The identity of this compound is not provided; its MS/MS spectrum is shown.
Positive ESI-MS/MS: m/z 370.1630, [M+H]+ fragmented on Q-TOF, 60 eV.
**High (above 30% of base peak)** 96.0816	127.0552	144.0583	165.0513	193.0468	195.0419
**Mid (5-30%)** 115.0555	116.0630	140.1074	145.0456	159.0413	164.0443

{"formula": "C19H22F3NO3", "smiles": "O=C(O)CCC1CCCN(C(=O)C2CC2c2ccc(C(F)(F)F)cc2)C1"}
